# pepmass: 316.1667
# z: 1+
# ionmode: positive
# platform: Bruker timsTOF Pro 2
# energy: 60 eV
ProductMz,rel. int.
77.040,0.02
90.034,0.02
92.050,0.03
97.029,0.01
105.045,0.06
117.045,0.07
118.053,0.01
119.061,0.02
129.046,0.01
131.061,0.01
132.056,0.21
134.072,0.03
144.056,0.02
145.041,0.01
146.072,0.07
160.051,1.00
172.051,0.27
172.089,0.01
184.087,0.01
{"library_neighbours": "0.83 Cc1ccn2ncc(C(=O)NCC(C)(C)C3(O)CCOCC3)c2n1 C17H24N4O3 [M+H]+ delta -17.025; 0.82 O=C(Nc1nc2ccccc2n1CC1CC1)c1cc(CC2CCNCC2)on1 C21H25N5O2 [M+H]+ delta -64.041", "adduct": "[M+H]+", "candidate_formulas": "C17H21N3O3 (+3.6 ppm), C11H22N7O2P (+6.9 ppm), C22H21NO (-9.2 ppm); 33 CHNOPSFCl formulas within 10 ppm", "formula": "C17H21N3O3", "fragments": "172.051 C9H6N3O+, 160.051 C8H6N3O+, 146.072 C8H8N3+, 132.056 C7H6N3+, 117.045 C7H5N2+", "smiles": "COC1(C(=O)Nc2nc3ccccc3n2CC2CC2)CCOC1", "name": "N-[1-(cyclopropylmethyl)-1H-1,3-benzodiazol-2-yl]-3-methoxyoxolane-3-carboxamide"}
